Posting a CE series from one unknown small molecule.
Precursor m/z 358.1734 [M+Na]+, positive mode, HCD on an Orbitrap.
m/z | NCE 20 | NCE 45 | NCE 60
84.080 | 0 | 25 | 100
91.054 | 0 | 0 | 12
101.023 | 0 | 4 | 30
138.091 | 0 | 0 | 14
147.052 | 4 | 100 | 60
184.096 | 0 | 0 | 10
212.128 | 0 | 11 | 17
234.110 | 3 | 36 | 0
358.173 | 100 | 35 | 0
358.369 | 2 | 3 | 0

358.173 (C17H25N3NaO4+) rules the low-energy spectrum, and 84.080 (C5H10N+) rules the high-energy one.
Fragments	234.110 C11H17NNaO3+; 212.128 C11H18NO3+; 184.096 C9H14NO3+; 147.052 C6H8N2NaO+; 138.091 C8H12NO+; 101.023 C4H5O3+; 84.080 C5H10N+
Formula	C17H25N3O4
Smiles	CCOC(=O)CCC(=O)N1CCCC(Oc2nc(C)cc(C)n2)C1
